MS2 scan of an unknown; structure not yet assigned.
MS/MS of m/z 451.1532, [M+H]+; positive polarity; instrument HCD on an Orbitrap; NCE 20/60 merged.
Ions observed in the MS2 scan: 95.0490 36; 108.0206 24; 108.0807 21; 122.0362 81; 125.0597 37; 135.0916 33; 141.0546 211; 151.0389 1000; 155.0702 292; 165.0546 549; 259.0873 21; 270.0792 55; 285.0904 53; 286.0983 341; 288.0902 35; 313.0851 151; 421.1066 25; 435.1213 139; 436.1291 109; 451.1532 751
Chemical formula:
C24H23ClN4O3
Structure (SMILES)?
O(C)c1cc(OC)cc(C(=O)Nc2ccc(Cl)c(-c3nc4ccc(N(C)C)cc4[nH]3)c2)c1
So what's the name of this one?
HhAntag
